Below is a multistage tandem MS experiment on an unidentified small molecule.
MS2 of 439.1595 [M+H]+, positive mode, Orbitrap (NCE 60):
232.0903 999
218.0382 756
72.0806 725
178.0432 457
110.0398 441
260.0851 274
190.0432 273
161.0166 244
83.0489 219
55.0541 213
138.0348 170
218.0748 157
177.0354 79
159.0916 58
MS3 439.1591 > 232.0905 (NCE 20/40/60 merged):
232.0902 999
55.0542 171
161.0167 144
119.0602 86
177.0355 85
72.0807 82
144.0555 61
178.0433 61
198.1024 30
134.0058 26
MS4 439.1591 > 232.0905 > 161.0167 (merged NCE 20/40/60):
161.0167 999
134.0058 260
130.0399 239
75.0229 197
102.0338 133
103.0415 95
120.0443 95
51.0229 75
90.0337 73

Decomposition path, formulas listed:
C23H24FN4O2S+ -(C11H10FNO2)-> C12H14N3S+
FORMULA	C23H23FN4O2S
SMILES	CCC(SC1=Nc2ccccc2C2=NC(C(C)C)C(=O)N12)C(=O)Nc1ccc(F)cc1
